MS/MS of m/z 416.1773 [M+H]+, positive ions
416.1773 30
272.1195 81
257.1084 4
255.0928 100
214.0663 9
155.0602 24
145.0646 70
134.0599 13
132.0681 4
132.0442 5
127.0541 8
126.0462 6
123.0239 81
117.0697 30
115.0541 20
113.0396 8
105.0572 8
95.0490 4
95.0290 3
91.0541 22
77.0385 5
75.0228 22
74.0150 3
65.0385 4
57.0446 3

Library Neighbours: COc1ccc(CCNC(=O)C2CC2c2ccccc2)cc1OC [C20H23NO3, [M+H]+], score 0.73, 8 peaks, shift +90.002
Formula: C25H22FN3O2
Diagnostic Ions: 91.0541 = benzyl/tropylium, 77.0385 = phenyl
Groups: amide; benzene ring; aryl fluoride
Smiles: CC(=NNC(=O)C1CC1c1ccccc1)c1cccc(NC(=O)c2ccccc2F)c1
Instrument: Orbitrap ID-X, MSn scans merged into one pseudo-MS2
Collision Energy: stepped or merged NCE 20/30/40/60
